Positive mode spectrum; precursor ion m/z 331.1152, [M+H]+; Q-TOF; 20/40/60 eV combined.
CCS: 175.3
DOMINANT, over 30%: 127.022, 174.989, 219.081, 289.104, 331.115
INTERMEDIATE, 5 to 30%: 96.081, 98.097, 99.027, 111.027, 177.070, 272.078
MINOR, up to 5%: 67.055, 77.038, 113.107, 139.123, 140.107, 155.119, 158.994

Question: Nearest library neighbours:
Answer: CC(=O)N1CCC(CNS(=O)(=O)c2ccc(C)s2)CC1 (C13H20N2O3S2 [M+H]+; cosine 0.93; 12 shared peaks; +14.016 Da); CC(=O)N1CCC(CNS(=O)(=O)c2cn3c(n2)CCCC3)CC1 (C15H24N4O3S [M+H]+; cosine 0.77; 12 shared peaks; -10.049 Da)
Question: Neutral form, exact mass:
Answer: 330.1072
Question: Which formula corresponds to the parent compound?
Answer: C14H22N2O3S2
Question: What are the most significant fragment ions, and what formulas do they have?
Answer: 289.104 C12H21N2O2S2+, 219.081 C8H15N2O3S+, 174.989 C6H7O2S2+
Question: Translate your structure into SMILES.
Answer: CC(=O)N1CCC(CNS(=O)(=O)c2cc(C)c(C)s2)CC1
